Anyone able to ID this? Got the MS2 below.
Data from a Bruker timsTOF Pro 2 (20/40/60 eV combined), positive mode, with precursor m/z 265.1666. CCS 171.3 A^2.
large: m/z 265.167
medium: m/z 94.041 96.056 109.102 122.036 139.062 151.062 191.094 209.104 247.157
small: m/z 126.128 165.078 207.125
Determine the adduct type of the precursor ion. [M+H]+. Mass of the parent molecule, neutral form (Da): 264.1586. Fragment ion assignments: 247.157 C13H19N4O+, 191.094 C9H11N4O+, 151.062 C6H7N4O+, 139.062 C5H7N4O+, 122.036 C5H4N3O+, 109.102 C8H13+, 96.056 C4H6N3+, 94.041 C4H4N3+. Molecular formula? C13H20N4O2. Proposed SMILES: O=C(NC1CC(C)(C)OC1(C)C)c1nccnc1N.
